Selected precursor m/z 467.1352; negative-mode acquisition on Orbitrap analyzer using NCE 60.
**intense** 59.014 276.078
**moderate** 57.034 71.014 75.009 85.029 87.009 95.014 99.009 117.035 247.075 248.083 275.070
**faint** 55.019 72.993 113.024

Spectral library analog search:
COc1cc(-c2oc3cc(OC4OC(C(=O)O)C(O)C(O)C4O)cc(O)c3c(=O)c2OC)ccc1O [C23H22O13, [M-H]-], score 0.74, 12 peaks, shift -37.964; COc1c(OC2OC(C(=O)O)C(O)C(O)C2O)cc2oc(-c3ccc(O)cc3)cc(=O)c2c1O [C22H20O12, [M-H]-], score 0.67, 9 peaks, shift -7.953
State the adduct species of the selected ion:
[M-H]-
So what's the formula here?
C25H24O9
What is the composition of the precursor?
C25H23O9-
Peak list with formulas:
248.083 C17H12O2-; 247.075 C17H11O2-; 85.029 C4H5O2-; 71.014 C3H3O2-; 59.014 C2H3O2-
State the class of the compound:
Benzene and substituted derivatives / Terphenyls
Assigned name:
Echoside B
Identify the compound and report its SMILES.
COc1c(-c2ccccc2)cc(OC2OC(C(=O)O)C(O)C(O)C2O)c(-c2ccccc2)c1O
Dominant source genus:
Streptomyces
